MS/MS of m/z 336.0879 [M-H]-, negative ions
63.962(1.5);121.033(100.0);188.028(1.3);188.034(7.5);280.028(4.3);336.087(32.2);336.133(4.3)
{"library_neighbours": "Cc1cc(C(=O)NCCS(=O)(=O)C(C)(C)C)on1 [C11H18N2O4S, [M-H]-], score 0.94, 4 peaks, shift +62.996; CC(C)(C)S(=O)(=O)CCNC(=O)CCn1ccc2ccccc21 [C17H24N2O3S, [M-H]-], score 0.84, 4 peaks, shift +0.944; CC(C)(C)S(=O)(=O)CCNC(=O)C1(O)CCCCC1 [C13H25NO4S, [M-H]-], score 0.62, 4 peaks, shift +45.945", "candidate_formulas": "C14H18F3NO3S (-2.3 ppm), C10H22Cl2FN3O4 (-5.8 ppm), C9H13F6N5O2 (-6.4 ppm); 83 CHNOPSFCl formulas within 10 ppm", "formula": "C14H18F3NO3S", "precursor_ion": "C14H17F3NO3S-", "neutral_losses": "C4H8 (butene) to 280.028", "smiles": "CC(C)(C)S(=O)(=O)CCNC(=O)c1cccc(C(F)(F)F)c1", "instrument": "Bruker timsTOF Pro 2", "collision_energy": "20 eV", "ccs": "185.7"}
